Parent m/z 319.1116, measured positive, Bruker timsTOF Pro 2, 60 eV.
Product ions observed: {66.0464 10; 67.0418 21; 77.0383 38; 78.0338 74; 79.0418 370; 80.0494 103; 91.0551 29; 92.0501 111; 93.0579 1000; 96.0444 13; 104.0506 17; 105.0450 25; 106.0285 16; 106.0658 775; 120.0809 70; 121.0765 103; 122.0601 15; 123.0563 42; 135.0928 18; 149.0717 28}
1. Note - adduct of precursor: [M+H]+
2. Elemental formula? C16H18N2O3S
3. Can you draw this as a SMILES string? Cc1ccc(S(=O)(=O)CC(C)NC(=O)c2ccncc2)cc1
